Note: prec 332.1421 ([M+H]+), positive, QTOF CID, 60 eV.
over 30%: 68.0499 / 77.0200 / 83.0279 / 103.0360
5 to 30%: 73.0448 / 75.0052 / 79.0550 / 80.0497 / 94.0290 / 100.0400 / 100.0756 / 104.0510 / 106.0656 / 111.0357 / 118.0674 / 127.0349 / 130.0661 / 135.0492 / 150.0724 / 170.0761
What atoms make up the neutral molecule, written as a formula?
C14H19F2N3O4
Candidate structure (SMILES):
COC1CC(c2nc(C)no2)N(C(=O)C(F)(F)C2(O)CCC2)C1
